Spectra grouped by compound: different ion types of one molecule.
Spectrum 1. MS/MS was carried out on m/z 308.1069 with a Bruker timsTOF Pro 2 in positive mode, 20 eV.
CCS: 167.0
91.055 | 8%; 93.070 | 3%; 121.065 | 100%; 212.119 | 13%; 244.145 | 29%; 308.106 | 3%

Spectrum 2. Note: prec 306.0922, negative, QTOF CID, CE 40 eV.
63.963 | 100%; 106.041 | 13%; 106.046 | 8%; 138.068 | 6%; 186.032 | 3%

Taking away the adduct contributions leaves 307.0996 from 308.1069 as [M+H]+; 307.0995 from 306.0922 as [M-H]-.
1. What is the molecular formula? C14H17N3O3S
2. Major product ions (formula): from the [M+H]+ precursor, 121.065 C8H9O+, 91.055 C7H7+
3. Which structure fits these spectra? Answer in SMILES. COc1ccccc1CS(=O)(=O)Cc1nc(C2CC2)n[nH]1
